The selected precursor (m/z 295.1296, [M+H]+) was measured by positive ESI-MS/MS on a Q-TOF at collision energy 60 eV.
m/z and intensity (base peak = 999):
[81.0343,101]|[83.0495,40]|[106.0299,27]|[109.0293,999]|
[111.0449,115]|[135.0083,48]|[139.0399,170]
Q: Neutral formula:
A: C14H18N2O5
Q: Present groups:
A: ester, amide, lactam, methoxy, furan
Q: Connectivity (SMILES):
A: COC(=O)Cc1occc1C(=O)NC1CCC(=O)N(C)C1
